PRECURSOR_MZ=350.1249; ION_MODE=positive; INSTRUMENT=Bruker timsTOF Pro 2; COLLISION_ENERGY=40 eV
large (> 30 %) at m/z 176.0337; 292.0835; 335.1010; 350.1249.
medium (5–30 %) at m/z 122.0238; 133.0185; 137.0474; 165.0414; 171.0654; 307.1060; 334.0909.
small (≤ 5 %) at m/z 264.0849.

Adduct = [M+H]+
Neutral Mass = 349.1175
Formula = C18H15N5O3
Smiles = COc1cc(OC)c2ncnc(Oc3ccc(-n4cncn4)cc3)c2c1
